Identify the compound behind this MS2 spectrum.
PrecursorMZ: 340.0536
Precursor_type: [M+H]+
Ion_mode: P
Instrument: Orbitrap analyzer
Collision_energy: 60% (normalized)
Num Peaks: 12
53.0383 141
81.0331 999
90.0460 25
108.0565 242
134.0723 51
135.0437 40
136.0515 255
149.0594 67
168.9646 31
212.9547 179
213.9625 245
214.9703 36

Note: [M+H]+ assumed; M = 340.0536 - 1.0073 = 339.0463 Da.
The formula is C15H18BrNO3 (-2.0 ppm, RDBE 7).
Working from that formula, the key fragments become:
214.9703 C8H8BrO2+, loss of C7H11NO
213.9625 C8H7BrO2+, loss of C7H12NO
212.9547 C8H6BrO2+, loss of C7H13NO
168.9646 C7H6Br+, loss of C8H13NO3
149.0594 C9H9O2+, loss of C6H10BrNO
134.0723 C9H10O+, loss of C6H9BrNO2
81.0331 C5H5O+, loss of C10H14BrNO2
53.0383 C4H5+, loss of C11H14BrNO3
These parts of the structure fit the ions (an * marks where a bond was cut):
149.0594 *c1cc(*)c(OCC)c(OC)c1
81.0331 *Cc1ccco1
Answer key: N-(5-bromo-2-ethoxy-3-methoxybenzyl)-N-(2-furylmethyl)amine (C15H18BrNO3); SMILES CCOc1c(CNCc2ccco2)cc(Br)cc1OC
